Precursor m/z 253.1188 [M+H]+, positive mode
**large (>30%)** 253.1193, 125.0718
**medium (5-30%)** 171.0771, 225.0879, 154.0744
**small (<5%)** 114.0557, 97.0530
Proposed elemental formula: C12H16N2O4
Parent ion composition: C12H17N2O4+
Output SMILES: Cn1c(COC(=O)C2CCC2)cc(=O)n(C)c1=O
Which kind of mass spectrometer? Bruker timsTOF Pro 2
CE: stepped 20/40/60 eV
CCS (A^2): 158.9
